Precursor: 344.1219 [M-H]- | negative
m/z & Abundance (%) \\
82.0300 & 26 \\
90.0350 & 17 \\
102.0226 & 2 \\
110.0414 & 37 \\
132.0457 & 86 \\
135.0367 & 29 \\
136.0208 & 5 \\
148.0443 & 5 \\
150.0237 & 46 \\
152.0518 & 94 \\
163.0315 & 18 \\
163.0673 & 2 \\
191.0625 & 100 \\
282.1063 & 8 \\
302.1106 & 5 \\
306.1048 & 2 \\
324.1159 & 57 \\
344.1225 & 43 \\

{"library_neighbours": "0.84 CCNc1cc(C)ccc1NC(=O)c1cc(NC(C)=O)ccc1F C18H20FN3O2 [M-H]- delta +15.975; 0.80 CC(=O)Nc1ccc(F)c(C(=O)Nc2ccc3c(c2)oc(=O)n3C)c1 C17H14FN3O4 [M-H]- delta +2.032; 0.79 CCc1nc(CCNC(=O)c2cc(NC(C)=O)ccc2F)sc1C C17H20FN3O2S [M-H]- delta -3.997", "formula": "C18H17F2N3O2", "fragments": "324.1159 C18H15FN3O2-, 191.0625 C10H8FN2O-, 152.0518 C8H7FNO-, 150.0237 C7H3FN2O-, 132.0457 C8H6NO-", "smiles": "CC(=O)Nc1ccc(F)c(C(=O)Nc2ccc(F)cc2NC2CC2)c1", "instrument": "Bruker timsTOF Pro 2", "collision_energy": "20/40/60 eV combined", "ccs": "185.4"}
